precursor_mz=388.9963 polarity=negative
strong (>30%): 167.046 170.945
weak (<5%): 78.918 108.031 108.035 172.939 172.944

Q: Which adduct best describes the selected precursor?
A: [M-H]-
Q: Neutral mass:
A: 390.0027
Q: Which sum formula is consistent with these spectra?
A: C14H13BrF2N2O4
Q: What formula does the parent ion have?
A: C14H12BrF2N2O4-
Q: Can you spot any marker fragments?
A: 78.918 = bromide
Q: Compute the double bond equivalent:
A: 8
Q: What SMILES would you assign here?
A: COC(=O)C1=C(C)NC(=O)NC1c1cc(Br)ccc1OC(F)F
Q: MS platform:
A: Bruker timsTOF Pro 2
Q: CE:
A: 40 eV
Q: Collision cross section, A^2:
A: 173.2
